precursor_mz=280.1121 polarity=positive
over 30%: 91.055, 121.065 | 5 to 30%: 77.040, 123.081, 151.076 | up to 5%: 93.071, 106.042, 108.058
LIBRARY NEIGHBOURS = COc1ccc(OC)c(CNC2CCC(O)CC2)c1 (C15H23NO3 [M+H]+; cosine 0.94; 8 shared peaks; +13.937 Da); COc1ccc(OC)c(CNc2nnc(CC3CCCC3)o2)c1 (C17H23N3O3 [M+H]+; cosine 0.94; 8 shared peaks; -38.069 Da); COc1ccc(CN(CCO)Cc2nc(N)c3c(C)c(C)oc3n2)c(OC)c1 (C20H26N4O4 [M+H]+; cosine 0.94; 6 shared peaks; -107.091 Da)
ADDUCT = [M+H]+
FORMULA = C13H17N3O2S
PRECURSOR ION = C13H18N3O2S+
GROUPS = methoxy, benzene ring
SMILES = CCc1nnc(NCc2cc(OC)ccc2OC)s1
INSTRUMENT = Bruker timsTOF Pro 2
COLLISION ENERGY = 40 eV
CCS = 163.2
